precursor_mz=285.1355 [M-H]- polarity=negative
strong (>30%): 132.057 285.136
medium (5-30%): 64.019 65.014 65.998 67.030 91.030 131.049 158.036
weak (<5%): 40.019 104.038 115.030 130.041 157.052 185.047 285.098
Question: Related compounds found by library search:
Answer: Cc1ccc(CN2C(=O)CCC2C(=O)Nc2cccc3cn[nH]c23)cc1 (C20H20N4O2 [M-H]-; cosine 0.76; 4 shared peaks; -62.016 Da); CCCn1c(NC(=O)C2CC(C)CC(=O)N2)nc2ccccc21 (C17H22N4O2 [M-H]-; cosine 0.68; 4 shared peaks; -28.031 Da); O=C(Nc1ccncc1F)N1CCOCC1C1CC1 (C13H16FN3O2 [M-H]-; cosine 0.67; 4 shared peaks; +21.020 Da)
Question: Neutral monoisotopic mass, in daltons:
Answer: 286.1430
Question: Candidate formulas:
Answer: C15H18N4O2 (-0.7 ppm), C10H18F4N4O (+3.9 ppm), C9H24Cl2N6 (-4.1 ppm); 14 CHNOPSFCl formulas within 5 ppm
Question: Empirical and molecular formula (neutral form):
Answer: C15H18N4O2
Question: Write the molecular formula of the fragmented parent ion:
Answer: C15H17N4O2-
Question: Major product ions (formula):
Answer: 185.047 C9H5N4O-; 158.036 C8H4N3O-; 132.057 C7H6N3-; 131.049 C7H5N3-; 64.019 C4H2N-
Question: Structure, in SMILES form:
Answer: CC1(C)OCC2CC21NC(=O)c1cnn2ccc(N)cc12
Question: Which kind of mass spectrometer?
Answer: Orbitrap ID-X, MSn scans merged into one pseudo-MS2
Question: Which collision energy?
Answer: NCE 20/40/45/60 merged
